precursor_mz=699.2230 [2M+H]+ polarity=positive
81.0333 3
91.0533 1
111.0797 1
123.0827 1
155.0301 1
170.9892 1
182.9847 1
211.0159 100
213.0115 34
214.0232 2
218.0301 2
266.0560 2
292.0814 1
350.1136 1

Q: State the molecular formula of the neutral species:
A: C18H20ClNO4
Q: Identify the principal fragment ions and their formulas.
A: 211.0159 C10H8ClO3+
Q: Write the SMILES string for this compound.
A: C#CC(NC(=O)c1cc(Cl)c2c(c1)OCCCO2)C1CCOCC1
Q: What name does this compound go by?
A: 9-chloro-N-[1-(oxan-4-yl)prop-2-yn-1-yl]-3,4-dihydro-2H-1,5-benzodioxepine-7-carboxamide
Q: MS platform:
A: Bruker timsTOF Pro 2
Q: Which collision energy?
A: 60 eV
Q: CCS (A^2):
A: 262.5
